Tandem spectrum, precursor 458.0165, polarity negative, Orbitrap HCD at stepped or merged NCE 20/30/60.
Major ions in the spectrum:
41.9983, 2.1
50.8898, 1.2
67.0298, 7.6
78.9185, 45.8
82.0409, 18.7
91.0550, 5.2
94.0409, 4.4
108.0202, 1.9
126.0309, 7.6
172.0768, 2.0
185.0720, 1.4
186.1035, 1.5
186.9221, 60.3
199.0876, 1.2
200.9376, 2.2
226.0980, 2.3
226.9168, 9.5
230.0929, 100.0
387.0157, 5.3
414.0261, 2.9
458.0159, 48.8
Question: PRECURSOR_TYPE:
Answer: [M-H]-
Question: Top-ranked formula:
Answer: C20H18BrN3O3S
Question: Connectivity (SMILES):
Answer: O=C(CSc1ccc(Br)cc1)Nc1cn(CCc2ccccc2)nc1C(=O)O
